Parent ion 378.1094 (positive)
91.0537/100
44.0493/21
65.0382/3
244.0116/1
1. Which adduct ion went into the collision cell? [M+H]+
2. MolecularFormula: C21H19N3S2
3. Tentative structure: c1(-c2c(C#N)c(SCc3ccccc3)nc3c2CN(C)CC3)cccs1
4. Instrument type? Orbitrap ID-X
5. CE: NCE 60
